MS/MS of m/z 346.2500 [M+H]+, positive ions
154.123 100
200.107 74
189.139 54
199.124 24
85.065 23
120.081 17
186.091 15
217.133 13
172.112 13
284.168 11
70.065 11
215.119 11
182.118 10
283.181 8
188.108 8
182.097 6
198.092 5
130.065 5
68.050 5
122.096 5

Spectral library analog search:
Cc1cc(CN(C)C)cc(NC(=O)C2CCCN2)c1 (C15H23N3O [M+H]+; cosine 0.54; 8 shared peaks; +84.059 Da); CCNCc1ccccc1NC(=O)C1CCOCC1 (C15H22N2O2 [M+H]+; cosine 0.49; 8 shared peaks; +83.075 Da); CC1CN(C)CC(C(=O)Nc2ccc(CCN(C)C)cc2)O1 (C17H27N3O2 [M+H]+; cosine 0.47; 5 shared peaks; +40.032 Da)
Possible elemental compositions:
C18H36NO3P (-1.6 ppm), C19H36ClNO2 (-2.1 ppm), C20H31N3O2 (+3.2 ppm), C17H35N3O2S (-6.6 ppm); 13 CHNOPSFCl formulas within 10 ppm
Identify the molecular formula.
C20H31N3O2
SMILES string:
Cc1cc(CN(C)C)cc(NC(=O)C2CCCN2C(=O)C(C)(C)C)c1
Name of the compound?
N-{3-[(dimethylamino)methyl]-5-methylphenyl}-1-(2,2-dimethylpropanoyl)pyrrolidine-2-carboxamide
MS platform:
Bruker timsTOF Pro 2
Which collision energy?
40 eV
CCS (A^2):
182.5
